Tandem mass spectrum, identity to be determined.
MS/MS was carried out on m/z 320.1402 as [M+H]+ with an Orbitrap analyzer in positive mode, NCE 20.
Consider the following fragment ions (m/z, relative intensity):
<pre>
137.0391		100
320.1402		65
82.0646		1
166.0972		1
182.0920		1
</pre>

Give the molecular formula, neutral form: C16H18FN3O3. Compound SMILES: Cc1ccc(C(=O)N2CCC(N3C(=O)CNC3=O)CC2)cc1F.
